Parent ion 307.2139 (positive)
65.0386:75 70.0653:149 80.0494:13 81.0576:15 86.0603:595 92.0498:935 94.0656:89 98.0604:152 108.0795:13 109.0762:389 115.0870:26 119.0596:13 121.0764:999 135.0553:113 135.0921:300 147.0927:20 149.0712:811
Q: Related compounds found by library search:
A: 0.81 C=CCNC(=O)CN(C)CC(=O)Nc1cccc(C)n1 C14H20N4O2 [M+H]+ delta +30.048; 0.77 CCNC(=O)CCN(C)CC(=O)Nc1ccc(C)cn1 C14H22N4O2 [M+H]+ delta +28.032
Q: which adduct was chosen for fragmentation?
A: [M+H]+
Q: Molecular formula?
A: C16H26N4O2
Q: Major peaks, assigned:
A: 149.0712 C8H9N2O+, 121.0764 C7H9N2+, 92.0498 C6H6N+
Q: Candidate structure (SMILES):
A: Cc1cccc(NC(=O)CN(C)C(C)C(=O)NC(C)(C)C)n1
Q: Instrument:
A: Bruker timsTOF Pro 2
Q: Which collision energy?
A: 60 eV
Q: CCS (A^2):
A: 177.1
